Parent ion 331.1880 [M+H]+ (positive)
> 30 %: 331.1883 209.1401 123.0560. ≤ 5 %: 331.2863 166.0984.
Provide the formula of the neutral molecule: C16H22N6O2. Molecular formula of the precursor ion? C16H23N6O2+. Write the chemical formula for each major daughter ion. 209.1401 C10H17N4O+; 123.0560 C6H7N2O+. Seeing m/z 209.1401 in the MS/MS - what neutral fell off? C6H6N2O. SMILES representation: CCOc1ccnc(N2CCN(C(=O)c3cn[nH]c3CC)CC2)n1. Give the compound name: 4-ethoxy-2-[4-(5-ethyl-1H-pyrazole-4-carbonyl)piperazin-1-yl]pyrimidine. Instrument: Bruker timsTOF Pro 2. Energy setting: 20 eV. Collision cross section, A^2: 180.2.
